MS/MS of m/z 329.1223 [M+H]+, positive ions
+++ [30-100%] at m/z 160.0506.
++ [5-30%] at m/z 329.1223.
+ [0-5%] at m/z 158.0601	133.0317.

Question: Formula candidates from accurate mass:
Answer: C14H15F3N4O2 (+1.0 ppm), C10H25N4O2PS2 (-1.9 ppm), C12H26ClN2O2PS (+2.8 ppm), C10H17N8O3P (-3.4 ppm); 30 CHNOPSFCl formulas within 5 ppm
Question: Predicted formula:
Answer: C14H15F3N4O2
Question: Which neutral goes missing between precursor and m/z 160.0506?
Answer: C6H10F3NO
Question: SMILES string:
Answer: O=C(Nc1ccn2ccnc2c1)N1CCC(O)(C(F)(F)F)CC1
Question: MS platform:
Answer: Orbitrap ID-X
Question: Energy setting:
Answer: NCE 20%
